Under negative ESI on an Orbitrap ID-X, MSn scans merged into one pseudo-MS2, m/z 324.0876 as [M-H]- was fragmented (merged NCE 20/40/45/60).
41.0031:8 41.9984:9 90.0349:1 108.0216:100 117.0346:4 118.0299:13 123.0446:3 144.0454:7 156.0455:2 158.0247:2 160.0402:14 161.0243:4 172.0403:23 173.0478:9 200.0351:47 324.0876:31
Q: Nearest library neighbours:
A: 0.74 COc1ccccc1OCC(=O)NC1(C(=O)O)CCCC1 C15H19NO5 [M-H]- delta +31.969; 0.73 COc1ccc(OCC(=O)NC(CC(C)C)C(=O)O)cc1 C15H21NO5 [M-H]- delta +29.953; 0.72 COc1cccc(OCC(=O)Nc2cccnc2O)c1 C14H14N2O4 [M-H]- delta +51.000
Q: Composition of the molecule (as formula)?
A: C18H15NO5
Q: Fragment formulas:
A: 200.0351 C11H6NO3-, 172.0403 C10H6NO2-, 108.0216 C6H4O2-
Q: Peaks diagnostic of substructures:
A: 41.9984 = cyanate
Q: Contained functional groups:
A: amide, methoxy, benzene ring
Q: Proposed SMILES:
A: COc1ccc(OCC(=O)Nc2cc(=O)oc3ccccc23)cc1
Q: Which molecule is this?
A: 2-(4-methoxyphenoxy)-N-(2-oxo-2H-chromen-4-yl)acetamide
